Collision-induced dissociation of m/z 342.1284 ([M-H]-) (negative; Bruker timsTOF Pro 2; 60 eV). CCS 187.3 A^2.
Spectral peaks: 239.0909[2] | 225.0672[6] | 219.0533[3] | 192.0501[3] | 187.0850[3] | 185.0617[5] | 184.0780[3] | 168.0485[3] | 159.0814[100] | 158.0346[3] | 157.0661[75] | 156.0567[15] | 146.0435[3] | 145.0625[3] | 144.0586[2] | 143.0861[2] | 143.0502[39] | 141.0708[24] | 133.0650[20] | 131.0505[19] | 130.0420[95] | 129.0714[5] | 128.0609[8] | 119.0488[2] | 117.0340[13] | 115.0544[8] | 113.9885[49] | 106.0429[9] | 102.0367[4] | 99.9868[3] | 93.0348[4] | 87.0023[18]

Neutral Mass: 343.1354
Candidate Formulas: C18H21N3O2S (+0.7 ppm), C15H19F2N3O4 (+3.8 ppm), C16H26NO3PS (-4.2 ppm), C15H23Cl2N5 (+7.7 ppm); 58 CHNOPSFCl formulas within 10 ppm
Formula: C18H21N3O2S
Precursor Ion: C18H20N3O2S-
Smiles: CC(C)c1nnc(CNC(=O)C2CC23CCOc2ccccc23)s1
